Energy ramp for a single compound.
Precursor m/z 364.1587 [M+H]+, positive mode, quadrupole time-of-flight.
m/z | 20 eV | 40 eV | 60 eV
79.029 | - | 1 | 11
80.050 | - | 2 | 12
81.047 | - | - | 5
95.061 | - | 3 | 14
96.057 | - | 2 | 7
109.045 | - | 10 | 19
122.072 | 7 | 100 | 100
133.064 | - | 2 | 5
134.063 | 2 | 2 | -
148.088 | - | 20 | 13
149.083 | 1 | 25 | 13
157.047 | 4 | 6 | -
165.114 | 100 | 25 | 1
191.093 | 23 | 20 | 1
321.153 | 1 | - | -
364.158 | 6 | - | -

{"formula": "C17H19F2N5O2", "smiles": "O=C(NCc1ccccc1OC(F)F)N1CCN(c2ncccn2)CC1"}
